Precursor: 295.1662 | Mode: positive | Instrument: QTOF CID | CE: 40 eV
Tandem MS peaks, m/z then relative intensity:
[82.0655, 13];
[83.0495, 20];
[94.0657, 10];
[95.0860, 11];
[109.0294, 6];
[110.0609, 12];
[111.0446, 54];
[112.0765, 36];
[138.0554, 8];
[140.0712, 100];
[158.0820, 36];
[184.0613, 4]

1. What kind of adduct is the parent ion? [M+H]+
2. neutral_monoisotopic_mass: 294.1580
3. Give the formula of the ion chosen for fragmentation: C15H23N2O4+
4. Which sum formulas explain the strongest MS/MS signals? 158.0820 C7H12NO3+, 140.0712 C7H10NO2+, 112.0765 C6H10NO+, 111.0446 C6H7O2+, 110.0609 C6H8NO+, 95.0860 C7H11+, 83.0495 C5H7O+, 82.0655 C5H8N+
5. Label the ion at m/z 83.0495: C5H7O+
6. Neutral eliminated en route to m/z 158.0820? C8H11NO
7. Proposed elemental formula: C15H22N2O4
8. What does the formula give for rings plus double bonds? 6
9. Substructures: carboxylic acid, urea, pyrrolidine
10. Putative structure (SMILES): O=C(NC1CC2(CCC2)C1)N1CC2COCC2(C(=O)O)C1
